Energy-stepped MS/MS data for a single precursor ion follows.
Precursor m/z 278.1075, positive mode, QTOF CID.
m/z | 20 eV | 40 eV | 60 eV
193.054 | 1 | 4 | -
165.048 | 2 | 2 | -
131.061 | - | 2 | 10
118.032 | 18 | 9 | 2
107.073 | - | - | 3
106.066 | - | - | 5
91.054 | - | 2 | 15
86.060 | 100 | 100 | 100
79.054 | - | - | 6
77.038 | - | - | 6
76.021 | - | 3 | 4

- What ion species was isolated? [M+H]+
- Assign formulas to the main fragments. 118.032 C4H8NOS+, 91.054 C7H7+, 86.060 C4H8NO+
- State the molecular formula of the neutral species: C12H15N5OS
- SMILES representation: CC(=O)NCCSc1nnnn1-c1ccc(C)cc1
